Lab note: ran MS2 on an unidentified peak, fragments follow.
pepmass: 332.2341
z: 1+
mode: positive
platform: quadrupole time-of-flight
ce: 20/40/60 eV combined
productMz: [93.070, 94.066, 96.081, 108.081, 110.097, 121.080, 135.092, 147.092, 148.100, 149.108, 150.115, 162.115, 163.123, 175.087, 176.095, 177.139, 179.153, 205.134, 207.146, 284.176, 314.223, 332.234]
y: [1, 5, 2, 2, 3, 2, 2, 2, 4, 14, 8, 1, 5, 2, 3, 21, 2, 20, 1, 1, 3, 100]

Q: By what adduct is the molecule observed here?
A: [M+H]+
Q: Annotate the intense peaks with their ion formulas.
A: 205.134 C12H17N2O+, 177.139 C11H17N2+, 149.108 C9H13N2+
Q: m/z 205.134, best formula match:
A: C12H17N2O+
Q: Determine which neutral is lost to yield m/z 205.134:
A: C7H13NO
Q: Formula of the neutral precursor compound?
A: C19H29N3O2
Q: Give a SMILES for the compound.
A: CCC(C)c1nc(C)c(CC(=O)N2CCC3CCC(O)C32)c(C)n1
